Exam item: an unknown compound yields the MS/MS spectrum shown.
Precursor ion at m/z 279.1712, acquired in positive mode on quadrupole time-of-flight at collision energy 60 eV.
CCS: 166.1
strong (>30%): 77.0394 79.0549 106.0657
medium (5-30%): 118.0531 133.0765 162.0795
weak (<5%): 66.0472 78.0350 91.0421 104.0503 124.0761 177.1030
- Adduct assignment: [M+H]+
- What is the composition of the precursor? C15H23N2O3+
- Suggest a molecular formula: C15H22N2O3
- Does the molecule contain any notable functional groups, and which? amide, methoxy, pyridine
- In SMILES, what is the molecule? CCc1ccnc(C(=O)N(CCOC)C2CCOC2)c1
